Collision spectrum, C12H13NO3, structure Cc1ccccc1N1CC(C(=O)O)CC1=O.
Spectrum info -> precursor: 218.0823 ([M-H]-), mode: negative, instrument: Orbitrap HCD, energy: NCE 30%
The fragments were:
major (> 30 %): m/z 99.0084 / 174.0921
moderate (5–30 %): m/z 55.0185 / 67.0184 / 106.0659 / 188.0714 / 218.0822
minor (≤ 5 %): m/z 132.0453
